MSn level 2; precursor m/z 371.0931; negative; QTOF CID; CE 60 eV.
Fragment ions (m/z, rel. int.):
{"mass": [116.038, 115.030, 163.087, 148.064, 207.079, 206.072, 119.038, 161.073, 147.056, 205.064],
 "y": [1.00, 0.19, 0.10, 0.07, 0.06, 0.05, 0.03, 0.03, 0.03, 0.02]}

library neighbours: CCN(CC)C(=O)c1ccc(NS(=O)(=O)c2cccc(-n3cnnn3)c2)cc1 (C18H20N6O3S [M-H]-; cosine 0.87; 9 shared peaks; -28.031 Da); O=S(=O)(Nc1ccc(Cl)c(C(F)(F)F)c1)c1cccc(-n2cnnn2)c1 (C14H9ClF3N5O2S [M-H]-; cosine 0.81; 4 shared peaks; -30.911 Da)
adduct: [M-H]-
formula: C16H16N6O3S
precursor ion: C16H15N6O3S-
rdbe: 12
smiles: CN(C)C(=O)c1ccc(NS(=O)(=O)c2cccc(-n3cnnn3)c2)cc1
